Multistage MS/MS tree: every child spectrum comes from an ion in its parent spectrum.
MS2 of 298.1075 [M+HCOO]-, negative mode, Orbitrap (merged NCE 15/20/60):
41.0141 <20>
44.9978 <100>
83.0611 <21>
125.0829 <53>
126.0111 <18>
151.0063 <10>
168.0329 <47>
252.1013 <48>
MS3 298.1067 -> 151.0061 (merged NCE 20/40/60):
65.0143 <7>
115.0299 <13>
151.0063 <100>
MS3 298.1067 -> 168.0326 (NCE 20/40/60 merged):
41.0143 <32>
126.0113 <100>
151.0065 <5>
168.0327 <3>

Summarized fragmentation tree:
C12H17ClN5O2- -(C5H13N3O2)-> C7H4ClN2-
C12H17ClN5O2- -(C5H10N2O2)-> C7H7ClN3-
{"formula": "C11H16ClN5", "class": "Guanidines", "smiles": "CC(C)N=C(N)N=C(N)Nc1ccc(Cl)cc1", "name": "chlorguanide"}
